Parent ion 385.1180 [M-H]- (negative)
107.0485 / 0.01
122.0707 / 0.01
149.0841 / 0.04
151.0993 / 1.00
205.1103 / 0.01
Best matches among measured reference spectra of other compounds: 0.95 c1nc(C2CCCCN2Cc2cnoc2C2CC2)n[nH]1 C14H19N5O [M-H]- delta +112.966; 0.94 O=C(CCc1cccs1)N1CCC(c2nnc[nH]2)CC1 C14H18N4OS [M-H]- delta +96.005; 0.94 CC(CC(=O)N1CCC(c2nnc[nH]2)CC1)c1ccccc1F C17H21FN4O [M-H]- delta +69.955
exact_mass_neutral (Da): 386.1258
Formula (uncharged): C18H19ClN6O2
Which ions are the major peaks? 151.0993 C7H11N4-; 149.0841 C7H9N4-
Candidate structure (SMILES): O=C(CCc1nc(-c2ccc(Cl)cc2)no1)N1CCC(c2nnc[nH]2)CC1
Instrument: Bruker timsTOF Pro 2
Which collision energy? 40 eV
CCS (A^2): 204.9
